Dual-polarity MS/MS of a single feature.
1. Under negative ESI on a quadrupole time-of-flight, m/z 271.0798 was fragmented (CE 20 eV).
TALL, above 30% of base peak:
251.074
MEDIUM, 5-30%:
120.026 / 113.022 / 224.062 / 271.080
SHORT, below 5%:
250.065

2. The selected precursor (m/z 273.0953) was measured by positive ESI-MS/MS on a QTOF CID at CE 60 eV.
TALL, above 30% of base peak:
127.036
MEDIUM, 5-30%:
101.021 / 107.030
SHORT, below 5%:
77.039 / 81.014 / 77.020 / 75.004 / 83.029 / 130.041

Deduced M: 272.0871 from 271.0798 as [M-H]-; 272.0880 from 273.0953 as [M+H]+.
1. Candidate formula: C14H10F2N4
2. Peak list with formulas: from the [M-H]- precursor, 251.074 C14H8FN4-; 120.026 C7H3FN-; 113.022 C6H3F2-
3. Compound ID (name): N-[(2,4-difluorophenyl)methyl]pyrido[2,3-b]pyrazin-6-amine
4. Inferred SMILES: Fc1ccc(CNc2ccc3nccnc3n2)c(F)c1
